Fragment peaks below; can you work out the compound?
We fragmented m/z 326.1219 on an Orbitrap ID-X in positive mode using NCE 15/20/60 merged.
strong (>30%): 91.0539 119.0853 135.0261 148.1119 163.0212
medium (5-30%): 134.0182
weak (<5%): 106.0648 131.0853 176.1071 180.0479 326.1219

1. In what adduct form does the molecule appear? [M+H]+
2. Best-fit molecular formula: C19H19NO2S
3. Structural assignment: CCC(C(=O)NCc1cc(-c2ccoc2)cs1)c1ccccc1
